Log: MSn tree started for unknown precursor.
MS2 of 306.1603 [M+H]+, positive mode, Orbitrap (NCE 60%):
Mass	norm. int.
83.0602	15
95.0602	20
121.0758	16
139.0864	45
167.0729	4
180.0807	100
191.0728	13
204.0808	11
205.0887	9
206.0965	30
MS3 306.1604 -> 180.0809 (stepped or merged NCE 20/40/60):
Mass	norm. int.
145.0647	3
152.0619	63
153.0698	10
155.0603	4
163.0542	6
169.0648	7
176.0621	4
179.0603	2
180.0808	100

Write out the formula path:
C19H20N3O+ -(C6H10N2O)-> C13H10N+
Molecular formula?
C19H19N3O
Report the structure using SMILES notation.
Cc1ccn(CC(O)Cn2c3ccccc3c3ccccc32)n1
